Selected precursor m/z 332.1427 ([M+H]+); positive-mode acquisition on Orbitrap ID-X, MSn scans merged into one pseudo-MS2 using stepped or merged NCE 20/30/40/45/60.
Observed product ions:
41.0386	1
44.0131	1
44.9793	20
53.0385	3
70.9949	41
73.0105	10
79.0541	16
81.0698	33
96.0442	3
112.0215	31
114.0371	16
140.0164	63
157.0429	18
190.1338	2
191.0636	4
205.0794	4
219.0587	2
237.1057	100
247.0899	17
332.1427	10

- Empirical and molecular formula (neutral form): C17H21N3O2S
- Propose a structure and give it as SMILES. Cc1nc(C)c(C(=O)NC2CCC(Oc3ccccn3)CC2)s1
